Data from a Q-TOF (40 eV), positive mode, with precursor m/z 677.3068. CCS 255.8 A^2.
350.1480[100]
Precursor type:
[2M+Na]+
Proposed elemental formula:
C18H21N3O3
